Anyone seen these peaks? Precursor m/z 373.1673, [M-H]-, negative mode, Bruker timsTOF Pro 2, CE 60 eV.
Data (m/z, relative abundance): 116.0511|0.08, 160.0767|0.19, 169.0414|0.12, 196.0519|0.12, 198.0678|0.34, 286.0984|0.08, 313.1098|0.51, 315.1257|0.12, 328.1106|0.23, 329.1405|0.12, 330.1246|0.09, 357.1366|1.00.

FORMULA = C22H22N4O2
PRECURSOR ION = C22H21N4O2-
FRAGMENTS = 357.1366 C21H17N4O2-, 329.1405 C20H17N4O-, 328.1106 C20H14N3O2-, 313.1098 C19H13N4O-, 198.0678 C11H8N3O-, 196.0519 C11H6N3O-, 169.0414 C10H5N2O-, 160.0767 C10H10NO-
NEUTRAL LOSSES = C2H7N (dimethylamine or ethylamine) to 328.1106
RDBE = 14
GROUPS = amide; benzene ring; pyridine
SMILES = CC(=O)N1CCc2cc(C(=O)Nc3ccc4nc(N(C)C)ccc4c3)ccc21
NAME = 1-acetyl-N-[2-(dimethylamino)quinolin-6-yl]-2,3-dihydro-1H-indole-5-carboxamide
